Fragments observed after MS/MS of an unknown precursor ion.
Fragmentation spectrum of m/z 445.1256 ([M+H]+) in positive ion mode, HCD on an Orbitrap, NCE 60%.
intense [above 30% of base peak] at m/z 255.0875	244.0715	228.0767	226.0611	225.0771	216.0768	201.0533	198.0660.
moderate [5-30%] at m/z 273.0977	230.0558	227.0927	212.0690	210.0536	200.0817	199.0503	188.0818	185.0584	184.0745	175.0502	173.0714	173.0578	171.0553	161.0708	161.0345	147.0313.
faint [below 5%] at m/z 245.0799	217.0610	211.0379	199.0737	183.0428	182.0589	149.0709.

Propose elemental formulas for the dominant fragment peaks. 255.0875 C13H11N4O2+; 226.0611 C12H8N3O2+; 225.0771 C12H9N4O+
Determine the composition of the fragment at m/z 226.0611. C12H8N3O2+
Neutral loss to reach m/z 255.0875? C9H6N2O3
What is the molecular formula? C22H16N6O5
Putative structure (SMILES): COc1ccc(-n2ncc3c(=O)n(Cc4nc(-c5ccc6c(c5)OCO6)no4)cnc32)cc1
